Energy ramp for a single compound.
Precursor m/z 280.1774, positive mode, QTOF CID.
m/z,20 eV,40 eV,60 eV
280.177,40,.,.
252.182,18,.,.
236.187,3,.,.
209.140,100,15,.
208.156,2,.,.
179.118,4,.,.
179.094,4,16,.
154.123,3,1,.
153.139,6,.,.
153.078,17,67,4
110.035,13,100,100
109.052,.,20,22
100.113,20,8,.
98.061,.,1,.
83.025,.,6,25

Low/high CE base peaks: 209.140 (C10H17N4O+) / 110.035 (C4H4N3O+).
1. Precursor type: [M+H]+
2. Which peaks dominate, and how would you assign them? 252.182 C12H22N5O+; 209.140 C10H17N4O+; 179.094 C8H11N4O+; 153.078 C6H9N4O+; 110.035 C4H4N3O+; 109.052 C4H5N4+; 100.113 C6H14N+
3. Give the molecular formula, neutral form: C13H21N5O2
4. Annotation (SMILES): CC(C)CN1CCN(C(=O)c2cnn(C)n2)C(C)C1=O
